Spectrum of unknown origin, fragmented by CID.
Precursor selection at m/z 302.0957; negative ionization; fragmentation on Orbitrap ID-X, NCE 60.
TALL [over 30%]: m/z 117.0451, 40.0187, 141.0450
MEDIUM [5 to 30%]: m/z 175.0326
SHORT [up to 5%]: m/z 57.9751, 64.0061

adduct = [M-H]-
formula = C15H17N3O2S
smiles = O=C(NCC1CCCO1)c1csc(Nc2ccccc2)n1
